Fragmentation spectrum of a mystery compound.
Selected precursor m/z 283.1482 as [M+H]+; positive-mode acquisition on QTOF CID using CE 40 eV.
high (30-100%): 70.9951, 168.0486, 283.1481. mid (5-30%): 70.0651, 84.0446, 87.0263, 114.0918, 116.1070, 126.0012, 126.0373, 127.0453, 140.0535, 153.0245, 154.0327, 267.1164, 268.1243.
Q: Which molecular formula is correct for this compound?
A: C14H22N2O2S
Q: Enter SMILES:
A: Cc1nc(C(C)C)sc1C(=O)N1CC(C)OC(C)C1
